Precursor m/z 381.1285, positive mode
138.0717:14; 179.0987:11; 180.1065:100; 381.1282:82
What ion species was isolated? [M+H]+
Empirical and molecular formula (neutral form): C18H21FN2O4S
Give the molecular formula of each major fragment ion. 179.0987 C10H12FN2+, 138.0717 C8H9FN+
Number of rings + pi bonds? 9
2D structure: c1cc(OC)c(S(=O)(=O)N2CCN(c3ccc(F)cc3)CC2)cc1OC
What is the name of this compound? 1-(2,5-dimethoxybenzenesulfonyl)-4-(4-fluorophenyl)piperazine
Instrument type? Bruker timsTOF Pro 2
Energy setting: 20 eV
CCS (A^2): 185.4
